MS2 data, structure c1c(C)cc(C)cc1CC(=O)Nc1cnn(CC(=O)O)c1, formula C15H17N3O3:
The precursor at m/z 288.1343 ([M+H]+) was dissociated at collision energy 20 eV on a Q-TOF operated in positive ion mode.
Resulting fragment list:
96.0559 6 C4H6N3+
119.0859 43 C9H11+
142.0613 60 C5H8N3O2+
215.1184 2
242.1290 72 C14H16N3O+
288.1345 100 C15H18N3O3+
Collision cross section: 177.8
